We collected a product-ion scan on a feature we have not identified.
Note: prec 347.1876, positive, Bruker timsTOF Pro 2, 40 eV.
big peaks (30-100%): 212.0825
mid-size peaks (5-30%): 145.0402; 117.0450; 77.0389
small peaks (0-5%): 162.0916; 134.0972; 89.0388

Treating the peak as [M+H]+ leaves a neutral of 347.1876 - 1.0073 = 346.1803 Da.
Note: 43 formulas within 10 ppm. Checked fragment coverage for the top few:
C18H23FN4O2 -0.5 ppm, 100%
C21H22N4O +2.8 ppm, 100%
C16H22F4N4 +6.5 ppm, 96%
C18H26N4OS -7.0 ppm, 100%
Tie-break: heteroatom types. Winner C21H22N4O (+2.8 ppm, RDBE 13); runner-up C18H23FN4O2 needs more element kinds.
Going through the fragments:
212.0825 C12H10N3O+, loss of C9H13N
89.0388 C7H5+, loss of C14H18N4O
77.0389 C6H5+, loss of C15H18N4O; phenyl
Structural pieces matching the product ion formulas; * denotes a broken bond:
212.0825 *C(=O)c1nc(C2CC2)n(-c2ccccc2)n1
77.0389 *c1ccccc1
The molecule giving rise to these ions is Cc1cccc(N(C)C(=O)c2nc(C3CC3)n(-c3ccccc3)n2)c1C (C21H22N4O).
